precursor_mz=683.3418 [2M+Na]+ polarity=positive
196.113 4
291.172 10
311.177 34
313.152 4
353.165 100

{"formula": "C16H24F2N2O3", "fragments": "196.113 C11H15FNO+", "smiles": "CCN(CC(F)F)C(=O)C1CC=CCC1C(=O)N1CCOCC1", "instrument": "Bruker timsTOF Pro 2", "collision_energy": "60 eV", "ccs": "248.4"}
